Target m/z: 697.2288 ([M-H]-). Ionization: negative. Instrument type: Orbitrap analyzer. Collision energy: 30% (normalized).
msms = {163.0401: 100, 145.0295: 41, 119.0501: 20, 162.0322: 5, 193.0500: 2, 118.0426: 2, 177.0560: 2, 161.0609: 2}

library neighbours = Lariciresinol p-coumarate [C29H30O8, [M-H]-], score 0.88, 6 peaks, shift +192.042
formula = C39H38O12
fragments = 163.0401 C9H7O3-, 162.0322 C9H6O3-, 145.0295 C9H5O2-, 119.0501 C8H7O-
smiles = COc1cc(C(O)C(COC(=O)C=Cc2ccc(O)cc2)Oc2c(OC)cc(C=CCOC(=O)C=Cc3ccc(O)cc3)cc2OC)ccc1O
name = Dadahol A
